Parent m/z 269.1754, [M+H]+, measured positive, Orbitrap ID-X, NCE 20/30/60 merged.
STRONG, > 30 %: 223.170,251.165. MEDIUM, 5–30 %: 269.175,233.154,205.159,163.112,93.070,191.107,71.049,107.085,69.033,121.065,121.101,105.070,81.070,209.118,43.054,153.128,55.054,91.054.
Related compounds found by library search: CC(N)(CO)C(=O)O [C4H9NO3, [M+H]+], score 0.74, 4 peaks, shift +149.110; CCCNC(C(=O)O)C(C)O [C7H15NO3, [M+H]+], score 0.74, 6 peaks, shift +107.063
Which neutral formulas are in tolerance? C15H24O4 (+2.5 ppm), C16H20N4 (-2.5 ppm), C13H26F2OS (+3.3 ppm); 5 CHNOPSFCl formulas within 5 ppm
MolecularFormula: C15H24O4
Best-matching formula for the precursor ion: C15H25O4+
Q: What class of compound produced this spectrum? Prenol lipids / Monoterpenoids
Best-matching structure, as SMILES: C1CC(C)C(=O)CC1(C(=O)C(C)C)C(C)CC(=O)O
What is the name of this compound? Acoric acid
In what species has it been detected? Solanum lycopersicum
